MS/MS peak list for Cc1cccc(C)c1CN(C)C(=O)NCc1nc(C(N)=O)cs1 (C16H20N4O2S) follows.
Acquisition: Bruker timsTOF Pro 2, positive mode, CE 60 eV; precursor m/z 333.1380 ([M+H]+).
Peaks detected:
77.039 [0.11] | 91.054 [0.63] | 93.070 [0.07] | 94.065 [0.08] | 103.055 [0.10] |
117.070 [0.20] | 119.085 [1.00] | 120.082 [0.10]
Collision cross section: 185.4
